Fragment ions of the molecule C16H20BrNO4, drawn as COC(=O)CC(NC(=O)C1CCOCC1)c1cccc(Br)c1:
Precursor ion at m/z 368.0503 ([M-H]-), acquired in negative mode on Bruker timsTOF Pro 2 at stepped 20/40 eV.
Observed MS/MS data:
78.9181   4% <Br->
110.0611   7% <C6H8NO->
128.0721   100% <C6H10NO2->
336.0280   6% <C15H15BrNO3->
CCS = 181.4
